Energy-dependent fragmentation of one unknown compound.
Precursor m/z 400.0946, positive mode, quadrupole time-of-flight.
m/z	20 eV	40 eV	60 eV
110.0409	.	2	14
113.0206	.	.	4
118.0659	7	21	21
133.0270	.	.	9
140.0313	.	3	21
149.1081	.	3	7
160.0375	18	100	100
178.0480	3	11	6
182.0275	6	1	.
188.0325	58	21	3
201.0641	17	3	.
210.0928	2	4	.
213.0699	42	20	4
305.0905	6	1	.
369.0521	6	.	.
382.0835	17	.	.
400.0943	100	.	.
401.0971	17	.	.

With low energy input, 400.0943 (C17H17F3N3O3S+) is the prominent product ion; with high energy input, 160.0375 (C7H5F3N+) is.
Adduct	[M+H]+
Fragments	382.0835 C17H15F3N3O2S+; 201.0641 C9H8F3N2+; 188.0325 C8H5F3NO+; 160.0375 C7H5F3N+
Formula	C17H16F3N3O3S
Smiles	FC(F)(F)c1cccc(CC(=O)N2CCc3ccc(S(=O)(=O)NC)cc32)n1
